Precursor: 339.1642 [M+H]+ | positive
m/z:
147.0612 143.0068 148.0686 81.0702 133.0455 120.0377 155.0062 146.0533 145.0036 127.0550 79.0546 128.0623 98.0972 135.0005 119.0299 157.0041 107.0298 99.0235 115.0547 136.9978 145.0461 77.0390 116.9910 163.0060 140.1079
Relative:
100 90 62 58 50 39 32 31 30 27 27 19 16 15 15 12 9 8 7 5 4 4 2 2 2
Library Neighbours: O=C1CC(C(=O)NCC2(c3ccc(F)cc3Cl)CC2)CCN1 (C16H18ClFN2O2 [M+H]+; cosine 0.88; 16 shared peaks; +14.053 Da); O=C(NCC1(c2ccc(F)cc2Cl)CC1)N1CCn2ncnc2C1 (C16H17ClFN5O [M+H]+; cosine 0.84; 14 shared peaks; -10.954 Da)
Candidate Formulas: C20H28Cl2 (+0.3 ppm), C14H25F2N2O3P (-0.5 ppm), C18H24ClFN2O (+2.4 ppm), C10H23ClN8O3 (-3.7 ppm), C17H32Cl2S (-9.6 ppm); 46 CHNOPSFCl formulas within 10 ppm
Formula: C18H24ClFN2O
Fragments: 155.0062 C8H5ClF+, 148.0686 C10H9F+, 147.0612 C10H8F+, 146.0533 C10H7F+, 143.0068 C7H5ClF+, 133.0455 C9H6F+, 120.0377 C8H5F+, 81.0702 C6H9+
Name: N-[4-({[1-(2-chloro-4-fluorophenyl)cyclopropyl]methyl}amino)cyclohexyl]acetamide
Smiles: CC(=O)NC1CCC(NCC2(c3ccc(F)cc3Cl)CC2)CC1
Instrument: Bruker timsTOF Pro 2
Collision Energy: 60 eV
Ccs: 186.1
